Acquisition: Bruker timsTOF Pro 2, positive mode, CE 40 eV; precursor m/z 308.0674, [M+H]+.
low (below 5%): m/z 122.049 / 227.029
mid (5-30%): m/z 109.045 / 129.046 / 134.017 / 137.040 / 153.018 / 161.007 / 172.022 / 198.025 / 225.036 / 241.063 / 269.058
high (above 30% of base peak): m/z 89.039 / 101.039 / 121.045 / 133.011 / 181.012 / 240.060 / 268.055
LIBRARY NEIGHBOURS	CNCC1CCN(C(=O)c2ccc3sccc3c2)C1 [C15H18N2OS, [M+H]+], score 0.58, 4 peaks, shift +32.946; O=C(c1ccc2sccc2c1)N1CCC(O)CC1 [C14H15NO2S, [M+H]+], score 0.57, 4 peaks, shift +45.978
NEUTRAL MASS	307.0591
FORMULA	C14H11F2N3OS
SMILES	n1cc(-c2nc(-c3ccccc3OC(F)F)cs2)cn1C
